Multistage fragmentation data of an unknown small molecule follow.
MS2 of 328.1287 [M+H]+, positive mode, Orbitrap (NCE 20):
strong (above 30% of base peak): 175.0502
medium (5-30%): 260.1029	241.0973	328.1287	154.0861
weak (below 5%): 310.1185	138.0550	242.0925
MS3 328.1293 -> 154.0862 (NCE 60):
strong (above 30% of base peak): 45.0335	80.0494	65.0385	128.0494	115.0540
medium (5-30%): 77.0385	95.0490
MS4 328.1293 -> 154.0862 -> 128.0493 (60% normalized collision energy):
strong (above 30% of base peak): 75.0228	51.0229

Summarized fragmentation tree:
C17H18N3O4+ -(C9H6N2O2)-> C8H12NO2+
{"formula": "C17H17N3O4", "smiles": "Cn1c(=O)[nH]c2ccc(C(=O)N3CCOC(c4ccco4)C3)cc21"}
